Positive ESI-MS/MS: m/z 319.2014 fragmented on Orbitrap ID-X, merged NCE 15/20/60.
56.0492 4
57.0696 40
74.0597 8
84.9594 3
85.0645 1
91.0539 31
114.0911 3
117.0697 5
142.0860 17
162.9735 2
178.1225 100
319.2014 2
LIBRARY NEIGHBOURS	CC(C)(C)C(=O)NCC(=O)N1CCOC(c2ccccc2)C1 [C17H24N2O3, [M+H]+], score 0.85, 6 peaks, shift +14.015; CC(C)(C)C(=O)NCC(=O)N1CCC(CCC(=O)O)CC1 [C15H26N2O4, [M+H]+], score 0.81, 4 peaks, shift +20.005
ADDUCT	[M+H]+
FORMULA	C18H26N2O3
PRECURSOR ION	C18H27N2O3+
FRAGMENTS	178.1225 C11H16NO+, 142.0860 C7H12NO2+, 117.0697 C9H9+, 114.0911 C6H12NO+, 91.0539 C7H7+, 74.0597 C3H8NO+, 57.0696 C4H9+, 56.0492 C3H6N+
RDBE	7
SMILES	CC(C)(C)C(=O)NCC(=O)N1CCOC(Cc2ccccc2)C1
